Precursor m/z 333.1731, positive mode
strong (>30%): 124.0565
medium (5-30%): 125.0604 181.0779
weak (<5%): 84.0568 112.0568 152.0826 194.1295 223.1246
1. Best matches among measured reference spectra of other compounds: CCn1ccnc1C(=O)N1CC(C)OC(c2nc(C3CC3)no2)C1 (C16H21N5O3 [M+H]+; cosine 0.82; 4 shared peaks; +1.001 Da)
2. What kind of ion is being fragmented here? [M+H]+
3. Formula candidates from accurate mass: C10H21FN10S (+0.9 ppm), C17H21FN4O2 (+2.9 ppm), C12H21F5N4O (+6.8 ppm), C16H29ClN2OS (-9.3 ppm); 39 CHNOPSFCl formulas within 10 ppm
4. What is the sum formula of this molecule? C17H21FN4O2
5. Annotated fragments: 181.0779 C9H10FN2O+, 124.0565 C7H7FN+
6. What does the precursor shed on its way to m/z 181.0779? C8H12N2O
7. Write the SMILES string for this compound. C(C)(C)N(CC(=O)Nc1ccc(F)cc1)Cc1noc(C2CC2)n1
8. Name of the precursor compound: 2-{[(5-cyclopropyl-1,2,4-oxadiazol-3-yl)methyl](propan-2-yl)amino}-N-(4-fluorophenyl)acetamide
9. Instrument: Bruker timsTOF Pro 2
10. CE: 40 eV
11. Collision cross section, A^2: 180.7
